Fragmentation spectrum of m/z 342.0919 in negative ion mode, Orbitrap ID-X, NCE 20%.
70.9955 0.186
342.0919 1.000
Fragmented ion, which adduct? [M+HCOO]-
Formula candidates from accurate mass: C10H14F3N3O4 (+0.2 ppm), C16H15N3OS (+0.4 ppm), C14H17FNO3P (+2.3 ppm), C7H15F4N3O5 (-3.7 ppm), C13H13F2N3O3 (+4.0 ppm); 15 CHNOPSFCl formulas within 5 ppm
MolecularFormula: C16H15N3OS
